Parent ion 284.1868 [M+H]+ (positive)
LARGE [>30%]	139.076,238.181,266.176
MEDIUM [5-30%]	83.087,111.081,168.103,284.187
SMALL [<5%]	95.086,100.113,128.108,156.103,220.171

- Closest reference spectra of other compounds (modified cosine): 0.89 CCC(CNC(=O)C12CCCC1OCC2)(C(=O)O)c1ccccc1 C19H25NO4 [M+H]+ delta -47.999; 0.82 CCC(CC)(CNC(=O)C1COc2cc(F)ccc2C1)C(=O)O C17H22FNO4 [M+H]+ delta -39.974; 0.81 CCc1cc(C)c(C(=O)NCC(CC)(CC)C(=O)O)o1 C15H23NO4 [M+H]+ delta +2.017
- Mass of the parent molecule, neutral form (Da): 283.1784
- Which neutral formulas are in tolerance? C15H25NO4 (+4.1 ppm), C13H22FN5O (-4.6 ppm), C10H26ClN5O2 (+7.1 ppm); 12 CHNOPSFCl formulas within 10 ppm
- Provide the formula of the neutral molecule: C15H25NO4
- What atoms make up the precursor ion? C15H26NO4+
- Label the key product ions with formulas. 266.176 C15H24NO3+, 238.181 C14H24NO2+, 168.103 C9H14NO2+, 139.076 C8H11O2+, 111.081 C7H11O+
- Please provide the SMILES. CCC(CC)(CNC(=O)C12CCCC1OCC2)C(=O)O
- MS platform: Bruker timsTOF Pro 2
- Energy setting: 20 eV
- CCS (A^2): 164.8
